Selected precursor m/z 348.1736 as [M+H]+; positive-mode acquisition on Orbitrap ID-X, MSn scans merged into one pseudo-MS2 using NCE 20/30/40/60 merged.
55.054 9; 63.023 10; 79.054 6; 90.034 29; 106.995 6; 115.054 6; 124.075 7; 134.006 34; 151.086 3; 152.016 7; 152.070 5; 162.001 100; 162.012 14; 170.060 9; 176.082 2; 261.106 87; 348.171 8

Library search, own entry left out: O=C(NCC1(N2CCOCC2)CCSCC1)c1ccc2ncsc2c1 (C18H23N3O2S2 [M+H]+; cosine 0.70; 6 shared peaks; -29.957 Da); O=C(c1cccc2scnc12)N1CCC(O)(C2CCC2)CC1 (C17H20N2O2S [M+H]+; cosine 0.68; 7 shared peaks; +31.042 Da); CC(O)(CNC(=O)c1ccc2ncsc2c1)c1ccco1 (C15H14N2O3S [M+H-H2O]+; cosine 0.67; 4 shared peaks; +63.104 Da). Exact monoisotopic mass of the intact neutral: 347.1667. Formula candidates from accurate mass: C18H25N3O2S (-1.2 ppm), C13H26ClN7S (+1.2 ppm), C15H23F2N3O4 (+1.9 ppm), C14H28ClF2NO4 (-3.4 ppm); 26 CHNOPSFCl formulas within 5 ppm. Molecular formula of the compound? C18H25N3O2S. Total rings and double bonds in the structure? 8. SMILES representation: C1CCCCCN1C(=O)c1ccc(NC(=S)NC(=O)C(C)C)cc1.
